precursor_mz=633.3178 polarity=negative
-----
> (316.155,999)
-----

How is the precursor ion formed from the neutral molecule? [2M-H]-
What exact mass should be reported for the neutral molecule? 317.1627
Elemental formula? C18H23NO4
Which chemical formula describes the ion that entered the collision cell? C36H45N2O8-
Which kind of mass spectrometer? Bruker timsTOF Pro 2
Which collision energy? 20 eV
Collision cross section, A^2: 244.2
